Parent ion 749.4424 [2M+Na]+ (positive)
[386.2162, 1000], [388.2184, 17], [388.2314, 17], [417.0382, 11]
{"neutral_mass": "363.2270", "formula": "C18H29N5O3", "fragments": "386.2162 C18H29N5NaO3+", "instrument": "Bruker timsTOF Pro 2", "collision_energy": "stepped 20/40/60 eV", "ccs": "258.2"}
